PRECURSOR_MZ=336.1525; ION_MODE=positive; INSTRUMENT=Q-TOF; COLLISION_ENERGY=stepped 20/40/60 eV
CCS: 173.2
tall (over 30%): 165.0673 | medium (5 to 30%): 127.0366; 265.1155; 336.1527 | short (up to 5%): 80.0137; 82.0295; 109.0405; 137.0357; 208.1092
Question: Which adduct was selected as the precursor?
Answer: [M+H]+
Question: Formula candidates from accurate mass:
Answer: C12H22F5N3S (-0.7 ppm), C17H19F2N3O2 (+2.1 ppm), C15H24F2NO3P (-2.9 ppm), C12H20ClF2N7 (+4.6 ppm); 45 CHNOPSFCl formulas within 10 ppm
Question: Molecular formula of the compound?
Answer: C17H19F2N3O2
Question: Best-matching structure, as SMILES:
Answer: CCN(Cc1c(F)cccc1F)C(=O)c1nn2c(c1C)OCCC2
